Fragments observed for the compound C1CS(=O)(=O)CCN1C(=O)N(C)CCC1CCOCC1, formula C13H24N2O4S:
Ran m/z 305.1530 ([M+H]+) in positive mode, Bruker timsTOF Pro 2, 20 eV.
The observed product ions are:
170.118; 999 C9H16NO2+
113.097; 950 C7H13O+
305.153; 137 C13H25N2O4S+
93.071; 84 C7H9+
111.081; 72 C7H11O+
162.022; 64 C5H8NO3S+
124.113; 63 C8H14N+
140.108; 57 C8H14NO+
Collision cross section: 170.6
